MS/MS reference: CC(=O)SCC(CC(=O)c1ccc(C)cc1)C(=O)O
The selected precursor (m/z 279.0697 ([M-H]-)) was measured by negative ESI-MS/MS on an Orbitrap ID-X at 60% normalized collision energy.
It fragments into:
Big peaks (above 30% of base peak): 74.9905 [C2H3OS-]. Mid-size peaks (5-30%): 59.0134 [C2H3O2-].
